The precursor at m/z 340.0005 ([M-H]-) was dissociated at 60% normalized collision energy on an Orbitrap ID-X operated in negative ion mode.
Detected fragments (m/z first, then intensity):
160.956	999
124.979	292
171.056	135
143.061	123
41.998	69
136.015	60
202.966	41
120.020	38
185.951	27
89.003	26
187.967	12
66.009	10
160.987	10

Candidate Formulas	C18H9ClFNOS (+0.1 ppm), C12H9Cl2N5O3 (-1.4 ppm), C16H8NO6P (-3.4 ppm), C17H8ClNO5 (-3.9 ppm), C8H9F2N5O4S2 (+4.0 ppm); 55 CHNOPSFCl formulas within 5 ppm
Formula	C12H9Cl2N5O3
Precursor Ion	C12H8Cl2N5O3-
Smiles	c1(-c2nonc2N)noc(C(C)Oc2ccc(Cl)cc2Cl)n1
Name	4-{5-[1-(2,4-dichlorophenoxy)ethyl]-1,2,4-oxadiazol-3-yl}-1,2,5-oxadiazol-3-amine
